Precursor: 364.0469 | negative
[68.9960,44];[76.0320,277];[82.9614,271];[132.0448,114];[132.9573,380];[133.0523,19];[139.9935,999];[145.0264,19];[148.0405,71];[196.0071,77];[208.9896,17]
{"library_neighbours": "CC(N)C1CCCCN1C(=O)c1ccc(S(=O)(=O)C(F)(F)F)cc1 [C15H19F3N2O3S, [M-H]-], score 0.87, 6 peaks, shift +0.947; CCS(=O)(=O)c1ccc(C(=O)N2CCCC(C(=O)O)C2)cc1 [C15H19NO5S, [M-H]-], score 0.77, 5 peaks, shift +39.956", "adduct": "[M-H]-", "formula": "C14H14F3NO5S", "fragments": "196.0071 C8H6NO3S-; 139.9935 C6H4O2S-; 132.9573 CF3O2S-; 132.0448 C8H6NO-; 76.0320 C6H4-; 68.9960 CF3-", "smiles": "O=C(O)C1CCCN(C(=O)c2ccc(S(=O)(=O)C(F)(F)F)cc2)C1", "instrument": "Bruker timsTOF Pro 2", "collision_energy": "60 eV", "ccs": "177.8"}
